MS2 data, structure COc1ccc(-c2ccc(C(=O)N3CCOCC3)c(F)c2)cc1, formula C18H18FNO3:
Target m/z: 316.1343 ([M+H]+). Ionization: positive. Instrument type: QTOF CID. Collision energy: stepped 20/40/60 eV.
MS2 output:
157.045 (0.07) 158.053 (0.19) 170.054 (0.09) 186.048 (0.19) 201.072 (0.11) 214.043 (0.04) 229.067 (1.00) 316.135 (0.18)
CCS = 176.6
